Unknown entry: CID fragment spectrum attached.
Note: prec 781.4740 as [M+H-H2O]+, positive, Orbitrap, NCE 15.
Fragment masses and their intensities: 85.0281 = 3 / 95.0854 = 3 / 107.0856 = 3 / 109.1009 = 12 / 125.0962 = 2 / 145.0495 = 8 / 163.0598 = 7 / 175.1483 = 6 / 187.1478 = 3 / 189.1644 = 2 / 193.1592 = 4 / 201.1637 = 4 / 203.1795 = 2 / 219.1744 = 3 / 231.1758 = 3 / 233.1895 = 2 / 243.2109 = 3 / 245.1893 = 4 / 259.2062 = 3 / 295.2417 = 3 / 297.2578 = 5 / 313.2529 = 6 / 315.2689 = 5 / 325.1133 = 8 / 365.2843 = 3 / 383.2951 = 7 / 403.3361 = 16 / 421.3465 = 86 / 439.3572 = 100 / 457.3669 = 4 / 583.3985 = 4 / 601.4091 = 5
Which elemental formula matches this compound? C42H70O14
Which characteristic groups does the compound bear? alcohol, glycoside, steroid-type tetracycle
Any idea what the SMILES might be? CC(=CCCC(CO)C1CCC2(C)C3CCC4C(C)(C)C(OC5OC(CO)C(O)C(O)C5O)CC(O)C45CC35CCC12C)COC1OC(CO)C(O)C(O)C1O
